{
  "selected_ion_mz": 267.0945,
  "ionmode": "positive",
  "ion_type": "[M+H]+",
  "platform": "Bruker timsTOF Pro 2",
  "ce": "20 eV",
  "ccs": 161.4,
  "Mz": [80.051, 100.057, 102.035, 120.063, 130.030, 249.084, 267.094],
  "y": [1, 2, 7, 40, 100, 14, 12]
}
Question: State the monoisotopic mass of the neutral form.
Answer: 266.0867
Question: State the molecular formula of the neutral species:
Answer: C13H12F2N2O2
Question: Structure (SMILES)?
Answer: C(#N)c1ccc(C(=O)N2CC(F)(F)CC2CO)cc1
